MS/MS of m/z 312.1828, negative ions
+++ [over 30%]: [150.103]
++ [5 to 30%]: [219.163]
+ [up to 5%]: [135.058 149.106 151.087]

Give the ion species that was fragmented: [M-H]-. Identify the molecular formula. C17H23N5O. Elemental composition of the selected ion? C17H22N5O-. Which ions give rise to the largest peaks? 219.163 C12H19N4-; 151.087 C8H11N2O-; 150.103 C8H12N3-. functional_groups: amide; piperazine; pyrimidine. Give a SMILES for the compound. Cc1cc(N2CCN(C(=O)c3ccc[nH]3)CC2)nc(C(C)C)n1. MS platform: Bruker timsTOF Pro 2. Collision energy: 40 eV. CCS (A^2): 189.1.
